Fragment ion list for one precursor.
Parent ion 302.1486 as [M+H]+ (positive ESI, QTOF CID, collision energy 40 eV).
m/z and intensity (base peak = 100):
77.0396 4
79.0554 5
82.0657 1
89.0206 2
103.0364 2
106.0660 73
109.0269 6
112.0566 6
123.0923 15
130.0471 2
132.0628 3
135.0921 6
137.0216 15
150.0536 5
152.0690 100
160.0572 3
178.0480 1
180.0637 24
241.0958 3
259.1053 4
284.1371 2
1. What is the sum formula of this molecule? C14H18F3N3O
2. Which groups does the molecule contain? amide; tertiary amine; pyridine; pyrrolidine; trifluoromethyl
3. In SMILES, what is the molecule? Cc1cccnc1CNC(=O)C1CN(C)CC1C(F)(F)F
